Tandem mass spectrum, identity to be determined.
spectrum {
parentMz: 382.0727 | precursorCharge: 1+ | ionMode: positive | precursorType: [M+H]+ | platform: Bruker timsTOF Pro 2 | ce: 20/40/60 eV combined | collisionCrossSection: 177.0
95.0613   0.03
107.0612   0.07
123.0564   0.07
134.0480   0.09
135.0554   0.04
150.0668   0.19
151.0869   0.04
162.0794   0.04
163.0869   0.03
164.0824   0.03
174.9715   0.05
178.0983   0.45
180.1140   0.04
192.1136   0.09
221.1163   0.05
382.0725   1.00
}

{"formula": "C17H17Cl2N3O3", "name": "7-[2-(3,5-dichlorophenoxy)acetyl]-3-ethyl-3H,4H,5H,6H,7H,8H-pyrido[3,4-d]pyrimidin-4-one", "smiles": "CCn1cnc2c(c1=O)CCN(C(=O)COc1cc(Cl)cc(Cl)c1)C2"}
